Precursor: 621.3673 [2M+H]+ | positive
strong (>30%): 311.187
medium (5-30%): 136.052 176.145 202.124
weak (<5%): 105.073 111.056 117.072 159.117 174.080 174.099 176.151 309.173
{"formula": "C18H22N4O", "fragments": "311.187 C18H23N4O+; 202.124 C13H16NO+; 176.145 C12H18N+; 136.052 C6H6N3O+", "smiles": "Cc1ccccc1C1CCN(C(=O)Nc2ccnnc2C)CC1", "instrument": "Bruker timsTOF Pro 2", "collision_energy": "stepped 20/40/60 eV", "ccs": "291.4"}
